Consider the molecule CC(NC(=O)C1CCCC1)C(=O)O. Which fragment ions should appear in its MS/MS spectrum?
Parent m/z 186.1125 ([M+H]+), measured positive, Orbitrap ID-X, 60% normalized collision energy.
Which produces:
69.069:999[C5H9+] 41.038:318[C3H5+] 44.049:151[C2H6N+] 70.065:37[C4H8N+] 67.054:22[C5H7+]
